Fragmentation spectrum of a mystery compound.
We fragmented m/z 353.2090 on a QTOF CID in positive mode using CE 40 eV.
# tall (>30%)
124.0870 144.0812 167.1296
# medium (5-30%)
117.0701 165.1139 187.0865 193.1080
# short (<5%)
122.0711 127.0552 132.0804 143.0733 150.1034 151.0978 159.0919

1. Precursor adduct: [M+H]+
2. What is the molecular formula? C19H24N6O
3. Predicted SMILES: Cc1cc(N2CCN(C(=O)NCCc3cc4ccccc4[nH]3)CC2)n[nH]1
